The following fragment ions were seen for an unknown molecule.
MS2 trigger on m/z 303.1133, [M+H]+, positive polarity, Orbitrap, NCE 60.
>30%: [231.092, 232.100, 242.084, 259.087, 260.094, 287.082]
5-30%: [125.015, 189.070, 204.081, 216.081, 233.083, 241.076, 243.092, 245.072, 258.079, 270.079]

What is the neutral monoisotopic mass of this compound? 302.1055
Elemental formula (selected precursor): C19H15N2O2+
Main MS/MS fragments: 287.082 C18H11N2O2+; 260.094 C17H12N2O+; 259.087 C17H11N2O+; 242.084 C17H10N2+; 231.092 C16H11N2+
Fragment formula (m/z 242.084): C17H10N2+
What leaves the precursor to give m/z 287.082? CH4
Formula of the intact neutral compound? C19H14N2O2
Q: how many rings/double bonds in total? 14
What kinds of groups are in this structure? methoxy, nitrile, benzene ring, pyridine, furan
Q: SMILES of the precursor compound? COc1nc2c(c(-c3ccco3)c1C#N)CCc1ccccc1-2
